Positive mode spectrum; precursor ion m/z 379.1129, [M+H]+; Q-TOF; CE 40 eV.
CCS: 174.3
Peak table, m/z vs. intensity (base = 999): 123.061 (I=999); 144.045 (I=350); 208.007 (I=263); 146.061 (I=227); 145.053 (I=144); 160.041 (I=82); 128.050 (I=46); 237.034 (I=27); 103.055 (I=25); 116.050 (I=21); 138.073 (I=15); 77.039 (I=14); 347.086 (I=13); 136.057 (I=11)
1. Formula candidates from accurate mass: C19H23O4PS (+0.4 ppm), C18H17ClF2N4O (-0.7 ppm), C18H19FN2O4S (+1.8 ppm); 153 CHNOPSFCl formulas within 10 ppm
2. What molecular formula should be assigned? C18H19FN2O4S
3. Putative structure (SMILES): COCc1cc(CNS(=O)(=O)c2ccc3c(c2)C(=O)NCC3)ccc1F
